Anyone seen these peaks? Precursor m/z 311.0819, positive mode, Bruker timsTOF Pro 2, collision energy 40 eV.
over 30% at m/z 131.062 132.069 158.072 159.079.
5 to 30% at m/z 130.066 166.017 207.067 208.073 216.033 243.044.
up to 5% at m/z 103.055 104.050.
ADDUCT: [M+H]+
FORMULA: C15H11ClN6
SMILES: c1(Cl)cc(C#N)cnc1NCc1ccc(-n2cccn2)nc1
